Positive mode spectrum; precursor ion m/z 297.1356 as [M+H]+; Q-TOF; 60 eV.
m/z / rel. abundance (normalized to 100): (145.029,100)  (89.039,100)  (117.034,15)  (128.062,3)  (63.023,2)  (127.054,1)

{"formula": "C16H16N4O2", "smiles": "Cc1nnc(CNC(=O)c2coc3ccccc23)n1C1CC1"}
